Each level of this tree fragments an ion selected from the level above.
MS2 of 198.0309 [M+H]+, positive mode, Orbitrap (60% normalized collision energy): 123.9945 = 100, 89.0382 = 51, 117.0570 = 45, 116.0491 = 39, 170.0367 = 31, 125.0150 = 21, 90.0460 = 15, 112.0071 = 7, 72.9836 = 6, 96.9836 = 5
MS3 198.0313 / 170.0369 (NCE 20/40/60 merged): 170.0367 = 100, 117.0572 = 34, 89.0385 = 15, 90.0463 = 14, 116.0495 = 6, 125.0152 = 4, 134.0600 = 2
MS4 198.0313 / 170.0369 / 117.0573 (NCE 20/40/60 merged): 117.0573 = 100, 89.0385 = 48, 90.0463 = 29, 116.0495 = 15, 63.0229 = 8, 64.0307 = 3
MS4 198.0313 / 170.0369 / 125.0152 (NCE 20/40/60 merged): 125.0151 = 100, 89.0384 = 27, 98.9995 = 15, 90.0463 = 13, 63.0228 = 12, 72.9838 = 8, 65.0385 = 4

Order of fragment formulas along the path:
C9H9ClNO2+, minus CO gives C8H9ClNO+, minus ClH2O gives C8H7N+
C9H9ClNO2+, minus CO gives C8H9ClNO+, minus CH3NO gives C7H6Cl+
{"formula": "C9H8ClNO2", "smiles": "O=C(O)c1cc(C2CC2)c(Cl)cn1"}
